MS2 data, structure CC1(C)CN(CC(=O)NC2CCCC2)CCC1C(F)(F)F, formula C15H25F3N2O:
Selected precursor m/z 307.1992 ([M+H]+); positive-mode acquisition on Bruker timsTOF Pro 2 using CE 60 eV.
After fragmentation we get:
strong (>30%): 194.1156 [C9H15F3N+]
medium (5-30%): 79.0542 [C6H7+] 91.0547 [C7H7+] 97.0449 [C6H6F+] 103.0354 [C5H5F2+] 105.0702 [C8H9+] 109.0452 111.0608 [C7H8F+] 123.0608 125.0768 131.0671 [C7H9F2+] 138.0530 [C5H7F3N+] 152.0687 [C6H9F3N+] 154.1032 [C9H13FN+] 166.0841 [C7H11F3N+] 174.1094 [C9H14F2N+]
weak (<5%): 77.0196 [C3H3F2+] 81.0697 [C6H9+] 123.0422 [C5H6F3+] 134.0968 [C9H12N+]
CCS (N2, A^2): 173.5
